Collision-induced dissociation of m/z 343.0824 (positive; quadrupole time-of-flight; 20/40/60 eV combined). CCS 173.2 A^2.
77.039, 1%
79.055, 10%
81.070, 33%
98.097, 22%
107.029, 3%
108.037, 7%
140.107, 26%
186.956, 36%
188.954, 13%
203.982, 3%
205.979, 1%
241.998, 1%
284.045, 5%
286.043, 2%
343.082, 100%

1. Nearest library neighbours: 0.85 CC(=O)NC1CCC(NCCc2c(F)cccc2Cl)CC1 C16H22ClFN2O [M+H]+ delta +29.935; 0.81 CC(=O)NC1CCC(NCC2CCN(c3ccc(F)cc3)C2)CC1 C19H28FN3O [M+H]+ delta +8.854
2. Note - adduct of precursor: [M+H]+
3. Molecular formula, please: C15H20BrFN2O
4. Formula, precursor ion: C15H21BrFN2O+
5. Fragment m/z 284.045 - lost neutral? C2H5NO
6. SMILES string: CC(=O)NC1CCC(NCc2cc(F)cc(Br)c2)CC1
